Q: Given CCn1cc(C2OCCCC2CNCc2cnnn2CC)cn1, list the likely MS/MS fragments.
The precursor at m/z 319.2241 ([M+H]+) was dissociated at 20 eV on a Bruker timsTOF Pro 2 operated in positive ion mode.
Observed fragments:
+++ (> 30 %) | 139.0985 / 181.1327
++ (5–30 %) | 109.0771 / 167.1187
+ (≤ 5 %) | 111.0659
Collision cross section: 195.4
